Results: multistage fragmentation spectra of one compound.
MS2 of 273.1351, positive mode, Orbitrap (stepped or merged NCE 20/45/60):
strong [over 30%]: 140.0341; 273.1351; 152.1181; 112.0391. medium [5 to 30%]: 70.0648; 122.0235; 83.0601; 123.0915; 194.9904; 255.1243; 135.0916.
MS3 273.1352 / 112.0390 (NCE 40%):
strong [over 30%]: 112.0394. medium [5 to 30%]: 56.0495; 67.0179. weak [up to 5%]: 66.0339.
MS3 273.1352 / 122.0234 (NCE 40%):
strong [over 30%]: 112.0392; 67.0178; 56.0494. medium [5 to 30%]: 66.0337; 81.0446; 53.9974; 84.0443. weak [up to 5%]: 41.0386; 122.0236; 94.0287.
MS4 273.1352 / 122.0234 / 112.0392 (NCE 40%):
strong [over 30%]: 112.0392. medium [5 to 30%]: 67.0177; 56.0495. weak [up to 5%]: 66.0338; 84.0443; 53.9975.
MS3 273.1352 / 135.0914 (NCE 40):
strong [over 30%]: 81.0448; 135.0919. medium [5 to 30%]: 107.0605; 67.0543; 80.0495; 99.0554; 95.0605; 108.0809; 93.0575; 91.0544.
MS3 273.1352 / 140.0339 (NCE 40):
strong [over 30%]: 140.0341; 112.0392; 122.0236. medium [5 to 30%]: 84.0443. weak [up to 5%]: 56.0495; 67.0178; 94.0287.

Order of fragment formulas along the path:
C14H17N4O2+, minus C8H13N3 gives C6H4NO2+
C14H17N4O2+, minus C6H6N2O2 gives C8H11N2+
ADDUCT: [M+H]+
FORMULA: C14H16N4O2
SMILES: O=C(c1ccc[nH]c1=O)N1CCCC(c2ccn[nH]2)C1
